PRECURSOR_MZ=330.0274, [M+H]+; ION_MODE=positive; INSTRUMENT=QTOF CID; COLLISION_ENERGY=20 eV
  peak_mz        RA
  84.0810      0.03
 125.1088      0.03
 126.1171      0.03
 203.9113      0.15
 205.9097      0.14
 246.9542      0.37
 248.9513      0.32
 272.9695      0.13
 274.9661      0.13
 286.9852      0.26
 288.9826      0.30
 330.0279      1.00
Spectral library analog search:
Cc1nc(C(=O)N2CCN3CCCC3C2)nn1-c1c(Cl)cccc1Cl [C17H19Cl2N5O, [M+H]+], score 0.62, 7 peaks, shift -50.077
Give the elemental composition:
C12H16BrN3OS
What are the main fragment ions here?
286.9852 C10H12BrN2OS+; 272.9695 C9H10BrN2OS+; 246.9542 C7H8BrN2OS+; 203.9113 C5H3BrNOS+; 125.1088 C7H13N2+
Please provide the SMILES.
N1(C2CC2)CCN(C(=O)c2nc(C)sc2Br)CC1
